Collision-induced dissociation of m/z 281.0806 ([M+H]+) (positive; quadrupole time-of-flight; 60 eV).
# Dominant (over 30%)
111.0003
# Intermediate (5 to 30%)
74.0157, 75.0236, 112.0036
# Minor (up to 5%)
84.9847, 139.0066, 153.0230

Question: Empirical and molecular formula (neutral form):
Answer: C12H13ClN4O2
Question: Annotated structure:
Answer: CCNC(=O)CNc1nc(-c2cccc(Cl)c2)no1
